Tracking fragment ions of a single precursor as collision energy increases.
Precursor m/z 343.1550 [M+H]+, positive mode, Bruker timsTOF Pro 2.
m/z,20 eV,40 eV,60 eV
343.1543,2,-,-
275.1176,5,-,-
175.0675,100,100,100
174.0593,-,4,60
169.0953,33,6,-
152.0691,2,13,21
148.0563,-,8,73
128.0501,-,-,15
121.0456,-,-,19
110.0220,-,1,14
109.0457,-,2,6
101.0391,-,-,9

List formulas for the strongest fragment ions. 175.0675 C10H8FN2+, 174.0593 C10H7FN2+, 169.0953 C6H12F3N2+, 152.0691 C6H9F3N+, 148.0563 C9H7FN+, 128.0501 C9H6N+, 121.0456 C8H6F+, 110.0220 C3H3F3N+. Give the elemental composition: C16H18F4N4. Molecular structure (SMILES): Fc1ccc(C(NC2CCN(CC(F)(F)F)C2)c2ncc[nH]2)cc1.
